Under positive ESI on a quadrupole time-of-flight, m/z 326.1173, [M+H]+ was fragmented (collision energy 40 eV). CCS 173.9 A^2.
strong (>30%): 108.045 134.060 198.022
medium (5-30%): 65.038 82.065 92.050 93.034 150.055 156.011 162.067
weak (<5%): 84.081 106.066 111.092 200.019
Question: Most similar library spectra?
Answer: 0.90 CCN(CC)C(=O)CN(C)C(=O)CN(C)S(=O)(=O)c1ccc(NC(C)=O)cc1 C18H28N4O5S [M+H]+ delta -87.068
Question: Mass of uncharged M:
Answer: 325.1096
Question: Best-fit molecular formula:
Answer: C14H19N3O4S
Question: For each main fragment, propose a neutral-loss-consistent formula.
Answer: 198.022 C8H8NO3S+; 134.060 C8H8NO+; 108.045 C6H6NO+
Question: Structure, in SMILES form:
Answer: CC(=O)Nc1ccc(S(=O)(=O)N2CCC(C(N)=O)CC2)cc1
Question: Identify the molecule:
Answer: 1-(4-acetamidobenzenesulfonyl)piperidine-4-carboxamide
